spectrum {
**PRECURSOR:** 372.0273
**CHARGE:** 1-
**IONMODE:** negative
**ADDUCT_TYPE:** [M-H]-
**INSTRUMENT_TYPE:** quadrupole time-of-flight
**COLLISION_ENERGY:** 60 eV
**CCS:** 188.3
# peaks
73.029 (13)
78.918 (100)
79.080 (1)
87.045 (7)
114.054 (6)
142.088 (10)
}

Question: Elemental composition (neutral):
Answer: C15H20BrNO3S
Question: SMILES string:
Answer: CC(CN(C(=O)CCCc1ccc(Br)s1)C1CC1)C(=O)O
Question: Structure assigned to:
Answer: 3-[4-(5-bromothiophen-2-yl)-N-cyclopropylbutanamido]-2-methylpropanoic acid
